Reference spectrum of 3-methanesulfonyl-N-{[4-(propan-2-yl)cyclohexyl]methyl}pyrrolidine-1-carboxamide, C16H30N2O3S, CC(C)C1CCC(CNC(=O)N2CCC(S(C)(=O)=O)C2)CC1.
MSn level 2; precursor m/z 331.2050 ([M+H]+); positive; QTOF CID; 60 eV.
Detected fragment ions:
30-100%: 70.0658 [C4H8N+],121.0325 [C4H9O2S+],150.0589 [C5H12NO2S+]. 5-30%: 81.0011 [CH5O2S+]. 0-5%: 68.0496 [C4H6N+],78.9849 [CH3O2S+],83.0857 [C6H11+].
Collision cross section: 184.1
